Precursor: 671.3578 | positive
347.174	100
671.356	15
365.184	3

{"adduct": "[2M+Na]+", "formula": "C20H24N2O2", "instrument": "Bruker timsTOF Pro 2", "collision_energy": "20 eV", "ccs": "277.3"}
